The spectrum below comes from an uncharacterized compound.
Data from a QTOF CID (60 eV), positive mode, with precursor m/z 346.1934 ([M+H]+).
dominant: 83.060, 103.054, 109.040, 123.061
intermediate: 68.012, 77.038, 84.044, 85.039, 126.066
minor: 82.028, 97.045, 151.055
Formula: C19H24FN3O2
Name: N-(7-fluoro-2-methyl-2,3-dihydro-1-benzofuran-3-yl)-5-methyl-1-(pentan-3-yl)-1H-pyrazole-4-carboxamide
Smiles: CCC(CC)n1ncc(C(=O)NC2c3cccc(F)c3OC2C)c1C
